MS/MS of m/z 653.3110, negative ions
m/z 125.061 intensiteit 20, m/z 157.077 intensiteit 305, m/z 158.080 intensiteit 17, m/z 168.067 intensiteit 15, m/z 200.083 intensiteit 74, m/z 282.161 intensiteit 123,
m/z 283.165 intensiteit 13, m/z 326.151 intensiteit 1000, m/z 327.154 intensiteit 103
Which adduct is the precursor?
[2M-H]-
Molecular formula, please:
C18H21N3O3
Precursor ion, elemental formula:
C36H41N6O6-
Key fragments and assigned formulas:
326.151 C18H20N3O3-, 282.161 C17H20N3O-, 200.083 C11H10N3O-, 157.077 C10H9N2-
Structural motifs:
carboxylic acid, amide, benzene ring
Identify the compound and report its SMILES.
Cc1nc2ccc(C(=O)NC3CCC(C(=O)O)CC3)cc2nc1C
Compound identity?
4-(2,3-dimethylquinoxaline-6-amido)cyclohexane-1-carboxylic acid
Instrument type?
Bruker timsTOF Pro 2
Energy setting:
60 eV
Collision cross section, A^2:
245.2
